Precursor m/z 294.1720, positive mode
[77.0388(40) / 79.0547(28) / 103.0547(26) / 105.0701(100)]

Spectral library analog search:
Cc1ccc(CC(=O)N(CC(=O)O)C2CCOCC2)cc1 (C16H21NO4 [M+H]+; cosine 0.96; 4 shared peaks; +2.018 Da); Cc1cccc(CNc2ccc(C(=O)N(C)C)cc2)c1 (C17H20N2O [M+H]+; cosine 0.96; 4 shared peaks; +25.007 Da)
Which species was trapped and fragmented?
[M+H]+
Mass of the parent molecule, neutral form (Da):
293.1640
Molecular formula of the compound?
C17H19N5
Fragment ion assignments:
105.0701 C8H9+; 103.0547 C8H7+; 79.0547 C6H7+; 77.0388 C6H5+
Suggested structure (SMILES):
Cc1ccccc1CN1CCN(c2nccnc2C#N)CC1
Identified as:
3-{4-[(2-methylphenyl)methyl]piperazin-1-yl}pyrazine-2-carbonitrile
Instrument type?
Bruker timsTOF Pro 2
Which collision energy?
60 eV
CCS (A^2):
173.2
